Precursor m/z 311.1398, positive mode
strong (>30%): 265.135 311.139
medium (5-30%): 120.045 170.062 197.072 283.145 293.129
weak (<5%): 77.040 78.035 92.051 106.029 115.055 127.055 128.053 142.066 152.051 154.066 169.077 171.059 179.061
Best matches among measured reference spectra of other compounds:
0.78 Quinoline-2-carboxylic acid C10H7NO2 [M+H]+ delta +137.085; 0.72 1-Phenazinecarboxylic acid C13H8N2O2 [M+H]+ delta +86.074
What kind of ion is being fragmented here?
[M+H]+
Candidate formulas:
C18H18N2O3 (+2.5 ppm), C6H18F4N8S (+4.5 ppm), C13H27ClN2S2 (+6.8 ppm), C12H23ClN2O5 (+9.6 ppm); 39 CHNOPSFCl formulas within 10 ppm
What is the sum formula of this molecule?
C18H18N2O3
Write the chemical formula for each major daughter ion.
293.129 C18H17N2O2+, 283.145 C17H19N2O2+, 265.135 C17H17N2O+, 197.072 C12H9N2O+, 120.045 C7H6NO+
Which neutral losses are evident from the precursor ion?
H2O (water) to 293.129, CO (carbon monoxide) to 283.145, CH2O2 (formic acid (or H2O + CO)) to 265.135
Suggested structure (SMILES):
c1(N(CC2CCC2)C(=O)c2ccnc(C(=O)O)c2)ccccc1
Instrument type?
Bruker timsTOF Pro 2
Which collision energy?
20/40/60 eV combined
Collision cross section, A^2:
176.6
